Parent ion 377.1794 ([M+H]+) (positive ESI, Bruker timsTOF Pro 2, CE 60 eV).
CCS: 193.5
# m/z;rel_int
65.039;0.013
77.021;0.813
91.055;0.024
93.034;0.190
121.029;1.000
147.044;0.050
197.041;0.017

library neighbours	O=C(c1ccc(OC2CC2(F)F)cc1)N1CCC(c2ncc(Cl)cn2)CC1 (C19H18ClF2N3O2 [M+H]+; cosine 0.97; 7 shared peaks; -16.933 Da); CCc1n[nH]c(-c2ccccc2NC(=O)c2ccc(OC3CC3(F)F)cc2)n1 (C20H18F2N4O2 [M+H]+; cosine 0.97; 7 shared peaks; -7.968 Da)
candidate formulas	C10H25FN6O8 (+0.9 ppm), C19H22F2N4O2 (+2.8 ppm), C19H31ClFO2P (-3.5 ppm), C17H32Cl2F2O2 (-7.0 ppm); 91 CHNOPSFCl formulas within 10 ppm
formula	C19H22F2N4O2
groups	amide, benzene ring, piperidine
smiles	c1(CC)nc(C2CCN(C(=O)c3ccc(OC4CC4(F)F)cc3)CC2)n[nH]1
